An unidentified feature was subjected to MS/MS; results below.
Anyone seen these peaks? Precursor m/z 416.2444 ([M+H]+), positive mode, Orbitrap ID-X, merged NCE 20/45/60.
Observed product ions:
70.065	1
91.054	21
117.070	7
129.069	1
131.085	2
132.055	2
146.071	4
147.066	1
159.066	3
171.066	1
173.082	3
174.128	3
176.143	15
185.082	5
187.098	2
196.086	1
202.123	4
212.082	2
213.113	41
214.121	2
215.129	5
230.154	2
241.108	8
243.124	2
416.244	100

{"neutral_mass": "415.2372", "precursor_ion": "C25H30N5O+", "fragments": "213.113 C12H13N4+, 176.143 C12H18N+, 91.054 C7H7+", "diagnostic_ions": "91.054 = benzyl/tropylium", "formula": "C25H29N5O", "rdbe": "14", "groups": "amide; benzene ring; pyridine; piperidine", "smiles": "O=C(C1CCCN(c2cnc3nccnc3c2)C1)N1CCC(Cc2ccccc2)CC1", "name": "3-(4-BENZYLPIPERIDINE-1-CARBONYL)-1-{PYRIDO[2,3-B]PYRAZIN-7-YL}PIPERIDINE"}
